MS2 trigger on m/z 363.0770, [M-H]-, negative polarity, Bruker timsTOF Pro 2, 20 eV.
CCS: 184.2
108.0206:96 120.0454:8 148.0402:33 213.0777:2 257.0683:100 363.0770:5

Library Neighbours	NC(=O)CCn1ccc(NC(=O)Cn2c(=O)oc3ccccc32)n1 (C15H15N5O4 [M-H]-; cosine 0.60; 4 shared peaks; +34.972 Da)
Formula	C15H16N4O5S
Fragments	257.0683 C12H9N4O3-, 148.0402 C8H6NO2-, 108.0206 C4H2N3O-
Smiles	C(=O)(Cn1c(=O)oc2ccccc21)Nc1ccn(CCS(C)(=O)=O)n1
